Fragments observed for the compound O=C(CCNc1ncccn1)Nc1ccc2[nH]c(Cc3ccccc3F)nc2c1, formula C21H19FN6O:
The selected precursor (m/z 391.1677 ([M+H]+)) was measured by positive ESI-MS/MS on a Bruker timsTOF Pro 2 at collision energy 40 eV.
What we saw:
108.056 (100), 109.045 (4), 146.071 (3), 150.067 (15), 242.110 (48), 254.110 (6), 278.109 (9), 296.120 (43)
CCS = 203.6
